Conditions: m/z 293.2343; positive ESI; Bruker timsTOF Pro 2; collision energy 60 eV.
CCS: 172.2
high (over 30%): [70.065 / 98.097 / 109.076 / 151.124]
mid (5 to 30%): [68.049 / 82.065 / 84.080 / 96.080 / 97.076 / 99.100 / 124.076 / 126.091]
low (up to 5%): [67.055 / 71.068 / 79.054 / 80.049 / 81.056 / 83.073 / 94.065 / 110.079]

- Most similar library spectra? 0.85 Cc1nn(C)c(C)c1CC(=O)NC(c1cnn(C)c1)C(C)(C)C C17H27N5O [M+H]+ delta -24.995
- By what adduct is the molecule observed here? [M+H]+
- Elemental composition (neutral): C16H28N4O
- Structure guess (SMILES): Cc1cc(C)n(CC(C)CNC(=O)C2CCCN(C)C2)n1
